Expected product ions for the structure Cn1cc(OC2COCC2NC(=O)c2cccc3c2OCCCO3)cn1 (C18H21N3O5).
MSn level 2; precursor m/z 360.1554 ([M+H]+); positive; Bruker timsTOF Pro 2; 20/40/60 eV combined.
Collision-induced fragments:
Mass:
107.0134, 136.0162, 137.0236, 149.0240, 177.0558, 360.1562
I(rel):
3.2, 6.2, 2.5, 15.2, 100.0, 11.5
CCS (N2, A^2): 177.8
